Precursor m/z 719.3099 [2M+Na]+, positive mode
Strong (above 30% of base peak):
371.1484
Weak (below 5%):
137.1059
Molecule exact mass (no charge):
348.1598
Write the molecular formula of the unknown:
C17H21FN4O3
Precursor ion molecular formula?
C34H42F2N8NaO6+
What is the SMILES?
Cn1cnnc1C1CC(O)C(CNC(=O)COc2ccc(F)cc2)C1
Compound:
2-(4-fluorophenoxy)-N-{[(1R,2R,4S)-2-hydroxy-4-(4-methyl-4H-1,2,4-triazol-3-yl)cyclopentyl]methyl}acetamide
MS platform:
Bruker timsTOF Pro 2
CE:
20/40/60 eV combined
CCS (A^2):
262.5
